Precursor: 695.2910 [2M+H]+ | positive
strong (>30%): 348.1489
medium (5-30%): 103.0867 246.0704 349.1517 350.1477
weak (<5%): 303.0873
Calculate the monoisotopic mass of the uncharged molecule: 347.1416
Neutral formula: C16H21N5O2S
Predicted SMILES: CCNC(=O)CNC(=O)Nc1nnc(C(C)(C)c2ccccc2)s1
Annotated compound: N-ethyl-2-({[5-(2-phenylpropan-2-yl)-1,3,4-thiadiazol-2-yl]carbamoyl}amino)acetamide
Instrument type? Bruker timsTOF Pro 2
Energy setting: 20 eV
CCS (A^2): 297.6
